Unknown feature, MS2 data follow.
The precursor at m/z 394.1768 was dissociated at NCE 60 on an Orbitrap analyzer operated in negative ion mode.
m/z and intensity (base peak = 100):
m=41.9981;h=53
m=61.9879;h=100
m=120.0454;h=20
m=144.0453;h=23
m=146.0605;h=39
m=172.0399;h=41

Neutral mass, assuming [M-H]-: 394.1768 + 1.0073 = 395.1841 Da.
At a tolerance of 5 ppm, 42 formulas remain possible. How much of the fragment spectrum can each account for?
C12H23F2N9O4 -0.1 ppm, 92%
C22H25N3O4 -1.1 ppm, 100%
C16H26N7O3P +1.5 ppm, 100%
C15H22FN9O3 +2.8 ppm, 100%
C19H26FN3O5 -4.0 ppm, 100%
Result: C22H25N3O4 (-1.1 ppm, RDBE 12). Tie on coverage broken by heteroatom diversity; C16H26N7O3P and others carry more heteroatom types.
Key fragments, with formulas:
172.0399 C10H6NO2-, loss of C12H18N2O2
146.0605 C9H8NO-, loss of C13H16N2O3
144.0453 C9H6NO-, loss of C13H18N2O3
120.0454 C7H6NO-, loss of C15H18N2O3
41.9981 CNO-, loss of C21H24N2O3; cyanate
Fragment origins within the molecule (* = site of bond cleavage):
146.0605 *CCN(*)C(=O)c1ccccc1
144.0453 *CCN(*)C(=O)c1ccccc1
120.0454 *N(*)C(=O)c1ccccc1
In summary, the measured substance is O=C(NC1CCN(C(=O)c2ccoc2)CC1)C1CCCN1C(=O)c1ccccc1, of composition C22H25N3O4.
